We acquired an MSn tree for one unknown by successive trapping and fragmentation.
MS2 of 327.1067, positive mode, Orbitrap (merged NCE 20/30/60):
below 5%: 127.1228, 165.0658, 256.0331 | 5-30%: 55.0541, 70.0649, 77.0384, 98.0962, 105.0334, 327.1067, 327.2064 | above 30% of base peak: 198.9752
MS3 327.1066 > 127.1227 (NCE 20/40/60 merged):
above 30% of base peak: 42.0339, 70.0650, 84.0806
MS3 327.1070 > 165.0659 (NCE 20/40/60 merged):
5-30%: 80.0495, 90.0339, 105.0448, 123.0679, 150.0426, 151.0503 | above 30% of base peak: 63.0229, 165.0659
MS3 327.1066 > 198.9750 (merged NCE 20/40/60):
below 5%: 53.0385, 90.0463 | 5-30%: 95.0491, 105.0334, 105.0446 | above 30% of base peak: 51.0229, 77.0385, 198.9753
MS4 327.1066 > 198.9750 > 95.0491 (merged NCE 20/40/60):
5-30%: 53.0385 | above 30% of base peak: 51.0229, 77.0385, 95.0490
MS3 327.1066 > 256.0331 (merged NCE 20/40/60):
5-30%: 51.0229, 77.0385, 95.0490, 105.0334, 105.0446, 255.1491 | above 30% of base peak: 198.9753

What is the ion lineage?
C15H24BrN2O+ -(C8H9BrO)-> C7H15N2+
C15H24BrN2O+ -(C7H16N2)-> C8H8BrO+
C15H24BrN2O+ -(C4H9N)-> C11H15BrNO+
Adduct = [M+H]+
Formula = C15H23BrN2O
Smiles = COc1ccc(CN(C)C2CCN(C)CC2)cc1Br
